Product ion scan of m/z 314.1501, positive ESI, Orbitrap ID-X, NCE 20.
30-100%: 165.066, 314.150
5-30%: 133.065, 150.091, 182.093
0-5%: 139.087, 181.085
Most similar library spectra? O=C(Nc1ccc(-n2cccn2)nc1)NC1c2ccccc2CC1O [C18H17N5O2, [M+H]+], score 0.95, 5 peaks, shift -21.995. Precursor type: [M+H]+. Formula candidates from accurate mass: C9H21ClFN7O2 (-0.3 ppm), C17H19N3O3 (+0.6 ppm), C12H22F3N3OS (-2.4 ppm), C14H23ClF3NO (+2.5 ppm), C13H23F3NO2P (+3.1 ppm); 18 CHNOPSFCl formulas within 5 ppm. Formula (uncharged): C17H19N3O3. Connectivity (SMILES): COc1cc(CNC(=O)NC2c3ccccc3CC2O)ccn1.
